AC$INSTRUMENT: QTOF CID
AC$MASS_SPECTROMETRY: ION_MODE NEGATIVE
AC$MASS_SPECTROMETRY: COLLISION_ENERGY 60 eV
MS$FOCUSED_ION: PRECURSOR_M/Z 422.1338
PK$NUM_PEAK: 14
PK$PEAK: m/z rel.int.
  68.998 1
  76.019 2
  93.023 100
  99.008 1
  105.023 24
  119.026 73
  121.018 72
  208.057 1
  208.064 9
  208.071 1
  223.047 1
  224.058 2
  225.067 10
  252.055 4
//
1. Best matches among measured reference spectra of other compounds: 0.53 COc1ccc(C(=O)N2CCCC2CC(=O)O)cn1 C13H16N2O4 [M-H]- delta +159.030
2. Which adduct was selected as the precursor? [M-H]-
3. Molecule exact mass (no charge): 423.1406
4. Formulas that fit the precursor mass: C15H32ClFNO5PS (-0.1 ppm), C20H20F3N3O4 (+1.1 ppm), C12H27FN3O10P (-1.7 ppm), C15H26F5N3OS2 (-6.3 ppm); 185 CHNOPSFCl formulas within 10 ppm
5. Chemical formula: C20H20F3N3O4
6. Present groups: amide, benzene ring, pyridine, morpholine, trifluoromethyl
7. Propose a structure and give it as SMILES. O=C(NC(C(=O)N1CCOCC1)c1ccccc1)c1ccc(OCC(F)(F)F)nc1
8. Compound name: N-[2-(morpholin-4-yl)-2-oxo-1-phenylethyl]-6-(2,2,2-trifluoroethoxy)pyridine-3-carboxamide
